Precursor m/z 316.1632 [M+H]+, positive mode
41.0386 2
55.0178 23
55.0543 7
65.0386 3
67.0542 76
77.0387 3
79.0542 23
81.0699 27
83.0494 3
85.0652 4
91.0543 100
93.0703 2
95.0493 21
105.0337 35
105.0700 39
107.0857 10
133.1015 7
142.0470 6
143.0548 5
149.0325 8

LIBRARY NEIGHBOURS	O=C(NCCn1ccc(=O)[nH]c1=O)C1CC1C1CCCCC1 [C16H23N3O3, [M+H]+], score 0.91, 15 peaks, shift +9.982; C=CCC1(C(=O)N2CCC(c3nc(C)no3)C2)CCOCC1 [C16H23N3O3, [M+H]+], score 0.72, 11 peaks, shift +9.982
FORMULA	C15H20F3N3O
RDBE	6
NAME	2-cyclohexyl-N-{[4-(trifluoromethyl)-1H-imidazol-2-yl]methyl}cyclopropane-1-carboxamide
SMILES	FC(F)(F)c1cnc(CNC(=O)C2CC2C2CCCCC2)[nH]1
INSTRUMENT	Orbitrap ID-X
COLLISION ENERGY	NCE 60%
